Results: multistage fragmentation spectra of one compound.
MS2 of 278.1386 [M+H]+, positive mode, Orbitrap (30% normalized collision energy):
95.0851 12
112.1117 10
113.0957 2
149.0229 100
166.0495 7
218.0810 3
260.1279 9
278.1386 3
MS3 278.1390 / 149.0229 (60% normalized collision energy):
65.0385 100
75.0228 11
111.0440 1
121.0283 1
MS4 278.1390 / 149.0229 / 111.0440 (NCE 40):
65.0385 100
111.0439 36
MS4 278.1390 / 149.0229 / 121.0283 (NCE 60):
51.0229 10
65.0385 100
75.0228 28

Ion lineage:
C15H20NO4+, minus C7H15NO gives C8H5O3+, minus CO gives C7H5O2+
Question: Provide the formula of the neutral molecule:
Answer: C15H19NO4
Question: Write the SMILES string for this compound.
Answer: O=C(O)c1ccc(C(=O)N2CCCC2CCCO)cc1
